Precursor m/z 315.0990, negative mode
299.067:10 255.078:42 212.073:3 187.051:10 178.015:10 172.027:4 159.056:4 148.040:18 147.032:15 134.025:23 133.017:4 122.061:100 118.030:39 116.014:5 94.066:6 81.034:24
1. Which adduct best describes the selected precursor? [M-H]-
2. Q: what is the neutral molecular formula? C16H16N2O5
3. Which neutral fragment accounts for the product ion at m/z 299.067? CH4
4. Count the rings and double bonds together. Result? 10
5. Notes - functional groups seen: carboxylic acid; amide; methoxy; benzene ring
6. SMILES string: COc1cc(NC(=O)c2oc(C3CC3)nc2C)ccc1C(=O)O
7. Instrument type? Bruker timsTOF Pro 2
8. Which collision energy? 40 eV
9. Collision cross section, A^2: 181.0
